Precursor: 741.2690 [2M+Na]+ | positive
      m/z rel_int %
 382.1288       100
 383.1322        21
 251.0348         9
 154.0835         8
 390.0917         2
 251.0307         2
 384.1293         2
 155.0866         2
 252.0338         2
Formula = C17H18FN5O3
Rdbe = 11
Instrument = Bruker timsTOF Pro 2
Collision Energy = 20/40/60 eV combined
Ccs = 258.7
